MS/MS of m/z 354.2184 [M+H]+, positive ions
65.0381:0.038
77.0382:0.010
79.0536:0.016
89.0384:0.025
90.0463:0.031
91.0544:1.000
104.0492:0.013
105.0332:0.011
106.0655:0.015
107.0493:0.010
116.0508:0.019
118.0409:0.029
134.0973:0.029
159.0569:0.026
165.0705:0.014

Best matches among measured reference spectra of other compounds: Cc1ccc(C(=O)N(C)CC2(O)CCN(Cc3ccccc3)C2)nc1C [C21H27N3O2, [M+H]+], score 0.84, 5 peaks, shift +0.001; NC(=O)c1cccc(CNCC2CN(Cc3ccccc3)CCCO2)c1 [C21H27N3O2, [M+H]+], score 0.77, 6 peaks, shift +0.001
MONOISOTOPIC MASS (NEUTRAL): 353.2103
Elemental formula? C21H27N3O2
Identify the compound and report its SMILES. CCN(Cc1ccccc1)C(=O)c1ccc(CNC(=O)NC(C)C)cc1
Compound: N-benzyl-N-ethyl-4-({[(propan-2-yl)carbamoyl]amino}methyl)benzamide
Instrument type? Bruker timsTOF Pro 2
Energy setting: 60 eV
CCS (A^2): 196.8
